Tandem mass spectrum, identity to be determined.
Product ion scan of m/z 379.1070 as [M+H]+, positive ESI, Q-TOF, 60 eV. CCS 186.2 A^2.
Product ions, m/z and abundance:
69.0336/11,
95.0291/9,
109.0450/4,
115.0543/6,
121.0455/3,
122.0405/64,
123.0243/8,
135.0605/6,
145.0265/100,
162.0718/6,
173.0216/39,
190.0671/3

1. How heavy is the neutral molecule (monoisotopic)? 378.0991
2. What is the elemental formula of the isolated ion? C19H15F4N2O2+
3. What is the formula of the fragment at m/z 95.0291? C6H4F+
4. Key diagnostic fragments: 109.0450 = fluorobenzyl
5. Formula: C19H14F4N2O2
6. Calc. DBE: 12
7. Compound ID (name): N-{2-[2-(4-fluorophenyl)-1,3-oxazol-4-yl]ethyl}-4-(trifluoromethyl)benzamide
8. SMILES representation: O=C(NCCc1coc(-c2ccc(F)cc2)n1)c1ccc(C(F)(F)F)cc1
